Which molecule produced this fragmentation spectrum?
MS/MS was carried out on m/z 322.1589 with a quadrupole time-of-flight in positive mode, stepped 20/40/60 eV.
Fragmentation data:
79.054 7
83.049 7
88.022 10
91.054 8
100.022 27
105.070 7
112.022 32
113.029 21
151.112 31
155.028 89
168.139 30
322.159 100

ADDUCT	[M+H]+
FORMULA	C16H23N3O2S
SMILES	Cc1ncc(CNC(=O)NC2C3CCOC3C23CCCC3)s1
